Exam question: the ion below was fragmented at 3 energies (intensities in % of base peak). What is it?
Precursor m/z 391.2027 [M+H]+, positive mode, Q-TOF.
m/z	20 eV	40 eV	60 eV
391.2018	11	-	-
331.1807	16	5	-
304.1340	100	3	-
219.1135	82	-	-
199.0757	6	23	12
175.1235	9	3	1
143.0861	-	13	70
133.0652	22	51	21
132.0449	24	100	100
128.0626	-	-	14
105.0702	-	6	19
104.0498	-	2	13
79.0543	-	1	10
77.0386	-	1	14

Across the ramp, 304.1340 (C20H18NO2+) is the base peak at the low end and 132.0449 (C8H6NO+) at the high end.
fragments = 331.1807 C22H23N2O+; 304.1340 C20H18NO2+; 219.1135 C12H15N2O2+; 199.0757 C13H11O2+; 143.0861 C11H11+; 133.0652 C9H9O+; 132.0449 C8H6NO+; 128.0626 C10H8+
formula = C24H26N2O3
smiles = CCc1ccc(-c2ccc(C(=O)Nc3ccccc3CN(CC)C(C)=O)o2)cc1
name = N-{2-[(N-ethylacetamido)methyl]phenyl}-5-(4-ethylphenyl)furan-2-carboxamide
